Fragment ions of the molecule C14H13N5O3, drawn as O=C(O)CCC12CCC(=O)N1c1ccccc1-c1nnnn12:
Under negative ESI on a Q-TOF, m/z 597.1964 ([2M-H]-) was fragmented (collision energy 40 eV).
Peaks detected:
183.0687 (38, C10H7N4-), 197.0712 (27), 198.0925 (57, C13H12NO-), 226.0986 (257), 254.1044 (516, C13H12N5O-), 298.0940 (999, C14H12N5O3-)
